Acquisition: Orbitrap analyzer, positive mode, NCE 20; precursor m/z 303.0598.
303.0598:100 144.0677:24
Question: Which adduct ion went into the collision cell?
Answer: [M+H]+
Question: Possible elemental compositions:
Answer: C15H11FN2O2S (0.0 ppm), C15H8F6 (-1.6 ppm), C9H11ClN6O4 (-1.7 ppm); 32 CHNOPSFCl formulas within 5 ppm
Question: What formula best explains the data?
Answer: C15H11FN2O2S
Question: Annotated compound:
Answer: 4-FLUORO-N-(QUINOLIN-3-YL)BENZENESULFONAMIDE
Question: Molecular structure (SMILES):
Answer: O=S(=O)(Nc1cnc2ccccc2c1)c1ccc(F)cc1
